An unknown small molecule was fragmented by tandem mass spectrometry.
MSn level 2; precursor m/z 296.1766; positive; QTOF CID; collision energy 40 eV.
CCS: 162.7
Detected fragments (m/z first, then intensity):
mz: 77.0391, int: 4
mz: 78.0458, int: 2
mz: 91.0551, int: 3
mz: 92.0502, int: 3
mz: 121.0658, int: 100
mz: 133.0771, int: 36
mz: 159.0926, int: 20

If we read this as [M+H]+, the neutral should be 296.1766 - 1.0073 = 295.1693 Da.
My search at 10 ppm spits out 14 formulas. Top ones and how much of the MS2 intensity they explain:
C15H22FN3O2 -1.0 ppm, 100%
C16H26NO2P -2.7 ppm, 100%
C18H21N3O +2.9 ppm, 100%
Fragment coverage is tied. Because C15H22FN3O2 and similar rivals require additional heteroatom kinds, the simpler C18H21N3O is chosen (+2.9 ppm; RDBE 10).
The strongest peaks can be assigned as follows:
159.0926 C10H11N2+, loss of C8H11NO
133.0771 C8H9N2+, loss of C10H13NO
121.0658 C8H9O+, loss of C10H13N3; methoxybenzyl
92.0502 C6H6N+, loss of C12H16N2O
91.0551 C7H7+, loss of C11H15N3O; benzyl/tropylium
77.0391 C6H5+, loss of C12H17N3O; phenyl
For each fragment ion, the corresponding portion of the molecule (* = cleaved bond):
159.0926 *C(C)c1nc2ccccc2n1C
133.0771 *c1nc2ccccc2n1C
121.0658 *Cc1ccc(OC)cc1
91.0551 *Cc1ccc(*)cc1
Match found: C18H21N3O / COc1ccc(CNC(C)c2nc3ccccc3n2C)cc1
